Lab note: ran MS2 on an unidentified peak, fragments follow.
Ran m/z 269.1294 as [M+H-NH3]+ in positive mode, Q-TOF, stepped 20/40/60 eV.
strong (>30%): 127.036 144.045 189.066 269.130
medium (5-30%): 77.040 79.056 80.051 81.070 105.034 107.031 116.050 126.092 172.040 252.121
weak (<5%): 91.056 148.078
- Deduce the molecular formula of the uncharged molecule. C16H19N3O2
- Enter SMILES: NC1CCC(NC(=O)c2cc(-c3ccccc3)on2)CC1
